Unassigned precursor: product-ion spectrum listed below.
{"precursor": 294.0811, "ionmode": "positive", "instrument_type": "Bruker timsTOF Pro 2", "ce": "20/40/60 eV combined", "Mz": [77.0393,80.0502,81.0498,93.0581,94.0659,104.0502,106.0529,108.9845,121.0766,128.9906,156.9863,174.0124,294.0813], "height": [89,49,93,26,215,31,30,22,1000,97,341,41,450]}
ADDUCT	[M+H]+
NEUTRAL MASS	293.0731
PRECURSOR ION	C14H14ClFN3O+
FRAGMENTS	174.0124 C7H6ClFNO+, 156.9863 C7H3ClFO+, 128.9906 C6H3ClF+, 121.0766 C7H9N2+
FORMULA	C14H13ClFN3O
GROUPS	amide, benzene ring, pyrazole, aryl fluoride, aryl chloride
SMILES	O=C(NC1CCc2[nH]ncc2C1)c1cc(F)ccc1Cl
